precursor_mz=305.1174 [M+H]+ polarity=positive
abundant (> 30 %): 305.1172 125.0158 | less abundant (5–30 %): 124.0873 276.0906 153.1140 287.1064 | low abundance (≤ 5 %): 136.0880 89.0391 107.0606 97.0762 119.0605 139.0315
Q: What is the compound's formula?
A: C15H17ClN4O
Q: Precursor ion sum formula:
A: C15H18ClN4O+
Q: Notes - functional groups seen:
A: amide, secondary amine, benzene ring, pyrrolidine, pyrazole, aryl chloride
Q: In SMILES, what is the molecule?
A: O=C(Cc1ccc(Cl)cc1)Nc1cn[nH]c1C1CCNC1
Q: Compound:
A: 2-(4-chlorophenyl)-N-[5-(pyrrolidin-3-yl)-1H-pyrazol-4-yl]acetamide
Q: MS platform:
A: Bruker timsTOF Pro 2
Q: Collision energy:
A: 20/40/60 eV combined
Q: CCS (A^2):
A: 172.0
